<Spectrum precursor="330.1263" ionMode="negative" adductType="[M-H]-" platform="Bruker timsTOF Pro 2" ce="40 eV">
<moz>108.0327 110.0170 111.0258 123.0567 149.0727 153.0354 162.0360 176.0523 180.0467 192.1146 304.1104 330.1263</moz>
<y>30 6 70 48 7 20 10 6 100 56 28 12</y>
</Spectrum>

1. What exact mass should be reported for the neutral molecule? 331.1332
2. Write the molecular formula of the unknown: C17H18FN3O3
3. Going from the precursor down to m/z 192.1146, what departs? C7H3FO2
4. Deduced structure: COc1ccnc(N2CCN(C(=O)c3ccc(F)cc3O)CC2)c1
